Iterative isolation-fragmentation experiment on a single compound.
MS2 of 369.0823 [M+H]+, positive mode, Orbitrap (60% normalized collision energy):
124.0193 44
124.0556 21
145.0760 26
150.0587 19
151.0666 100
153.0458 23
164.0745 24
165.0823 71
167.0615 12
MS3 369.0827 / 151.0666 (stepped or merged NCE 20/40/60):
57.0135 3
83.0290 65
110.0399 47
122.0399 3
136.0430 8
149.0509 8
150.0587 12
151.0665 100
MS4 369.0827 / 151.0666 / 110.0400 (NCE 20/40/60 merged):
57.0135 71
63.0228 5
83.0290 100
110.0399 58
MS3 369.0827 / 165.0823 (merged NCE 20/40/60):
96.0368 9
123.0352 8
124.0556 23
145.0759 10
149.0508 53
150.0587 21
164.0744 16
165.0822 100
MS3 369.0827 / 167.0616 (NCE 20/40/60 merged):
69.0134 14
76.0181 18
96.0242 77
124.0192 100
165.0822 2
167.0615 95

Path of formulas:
C15H15F2N4O3S+, minus C7H7FN2O3S gives C8H8FN2+, minus C2H3N gives C6H5FN+
C15H15F2N4O3S+, minus C6H5FN2O3S gives C9H10FN2+
C15H15F2N4O3S+, minus C7H7FN2O2S gives C8H8FN2O+
{"formula": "C15H14F2N4O3S", "smiles": "CN1c2ccc(F)cc2N(CCNC(=O)c2ccncc2F)S1(=O)=O"}
